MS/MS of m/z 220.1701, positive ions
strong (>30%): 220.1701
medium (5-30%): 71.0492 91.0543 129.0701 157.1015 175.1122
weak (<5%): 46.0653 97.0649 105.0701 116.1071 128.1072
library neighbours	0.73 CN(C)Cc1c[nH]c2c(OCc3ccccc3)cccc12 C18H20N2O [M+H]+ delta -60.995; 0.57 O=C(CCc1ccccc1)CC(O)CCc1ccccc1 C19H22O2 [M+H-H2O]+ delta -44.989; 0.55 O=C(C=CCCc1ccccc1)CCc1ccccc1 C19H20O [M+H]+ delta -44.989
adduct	[M+H]+
candidate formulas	C14H21NO (+2.3 ppm), C11H22FNO2 (-2.9 ppm)
formula	C14H21NO
neutral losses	C2H7N (dimethylamine or ethylamine) to 175.1122
diagnostic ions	91.0543 = benzyl/tropylium
rdbe	5
groups	secondary amine; benzene ring
name	Zylofuramine
smiles	CCNC(Cc1ccccc1)C1CCCO1
instrument	Orbitrap ID-X
collision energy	20% (normalized)
